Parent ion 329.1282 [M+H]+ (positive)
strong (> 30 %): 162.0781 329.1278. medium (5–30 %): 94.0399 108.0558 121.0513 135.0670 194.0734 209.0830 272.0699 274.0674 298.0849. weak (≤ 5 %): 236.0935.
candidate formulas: C16H17ClN6 (+1.8 ppm), C12H24O8S (+5.3 ppm), C9H13F5N8 (+7.9 ppm), C15H24ClF3S (-9.2 ppm); 59 CHNOPSFCl formulas within 10 ppm
formula: C16H17ClN6
fragments: 298.0849 C15H13ClN5+; 272.0699 C13H11ClN5+; 194.0734 C11H13ClN+; 162.0781 C7H8N5+; 121.0513 C5H5N4+
groups: tertiary amine; benzene ring; piperazine; aryl chloride
smiles: CN1CCN(c2nccn3cnnc23)CC1c1ccccc1Cl
instrument: Bruker timsTOF Pro 2
collision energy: 20/40/60 eV combined
ccs: 173.9
